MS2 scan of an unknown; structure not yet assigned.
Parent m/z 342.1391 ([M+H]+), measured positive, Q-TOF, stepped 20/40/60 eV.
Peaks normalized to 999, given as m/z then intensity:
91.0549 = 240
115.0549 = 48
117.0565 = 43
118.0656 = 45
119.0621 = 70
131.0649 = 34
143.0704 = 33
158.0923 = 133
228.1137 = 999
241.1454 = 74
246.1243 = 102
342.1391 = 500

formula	C17H19N5OS
groups	amide, benzene ring, thiazole
smiles	c1(N(C)C(=O)c2nc(C)n(-c3ccccc3C(C)C)n2)nccs1
name	N,5-dimethyl-1-[2-(propan-2-yl)phenyl]-N-(1,3-thiazol-2-yl)-1H-1,2,4-triazole-3-carboxamide
